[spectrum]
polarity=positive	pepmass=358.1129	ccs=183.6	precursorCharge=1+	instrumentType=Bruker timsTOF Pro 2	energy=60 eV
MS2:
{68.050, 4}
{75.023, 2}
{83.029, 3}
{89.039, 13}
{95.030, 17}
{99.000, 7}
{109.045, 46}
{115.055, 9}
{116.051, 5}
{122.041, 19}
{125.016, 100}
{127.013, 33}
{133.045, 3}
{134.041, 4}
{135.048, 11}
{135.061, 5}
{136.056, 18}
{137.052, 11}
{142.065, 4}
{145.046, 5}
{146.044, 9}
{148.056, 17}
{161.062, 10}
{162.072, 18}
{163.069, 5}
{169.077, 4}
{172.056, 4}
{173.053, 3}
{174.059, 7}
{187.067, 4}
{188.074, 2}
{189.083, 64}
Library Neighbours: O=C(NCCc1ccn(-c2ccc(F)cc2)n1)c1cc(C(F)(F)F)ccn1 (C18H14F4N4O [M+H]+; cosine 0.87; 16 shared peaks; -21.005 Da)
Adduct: [M+H]+
Neutral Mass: 357.1044
Candidate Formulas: C21H21Cl2N (+1.5 ppm), C14H14F3N5O3 (+2.1 ppm), C19H17ClFN3O (+3.4 ppm), C14H17F2N5O2S (-4.1 ppm), C13H16FN5O6 (-7.9 ppm); 92 CHNOPSFCl formulas within 10 ppm
Formula: C19H17ClFN3O
Diagnostic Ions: 125.016 = chlorobenzyl, 109.045 = fluorobenzyl
Smiles: O=C(Cc1ccc(Cl)cc1)NCCc1ccn(-c2ccc(F)cc2)n1
